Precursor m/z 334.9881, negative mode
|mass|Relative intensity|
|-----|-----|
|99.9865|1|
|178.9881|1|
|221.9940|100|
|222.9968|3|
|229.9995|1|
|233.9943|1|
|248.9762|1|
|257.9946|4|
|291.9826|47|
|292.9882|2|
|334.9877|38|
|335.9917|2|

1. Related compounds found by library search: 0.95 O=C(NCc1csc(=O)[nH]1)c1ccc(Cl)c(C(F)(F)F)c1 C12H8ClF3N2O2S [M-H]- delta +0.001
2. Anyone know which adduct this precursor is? [M-H]-
3. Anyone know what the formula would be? C12H8ClF3N2O2S
4. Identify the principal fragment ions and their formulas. 221.9940 C8H4ClF3NO-
5. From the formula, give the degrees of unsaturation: 8
6. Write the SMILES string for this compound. O=C(NCc1csc(=O)[nH]1)c1ccc(Cl)cc1C(F)(F)F
7. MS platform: Bruker timsTOF Pro 2
8. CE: 20 eV
9. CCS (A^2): 169.8
